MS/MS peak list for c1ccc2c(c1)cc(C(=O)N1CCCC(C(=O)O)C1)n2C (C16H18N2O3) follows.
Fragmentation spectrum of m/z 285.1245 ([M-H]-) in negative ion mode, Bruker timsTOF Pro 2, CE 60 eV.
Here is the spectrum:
# s [>30%]
110.0251 130.0667
# m [5-30%]
81.0242 94.0296 96.0445 109.0161 115.0435 116.0479 116.0521 123.0319 124.0390 128.0500
# w [<5%]
114.0357 115.0414 134.0969
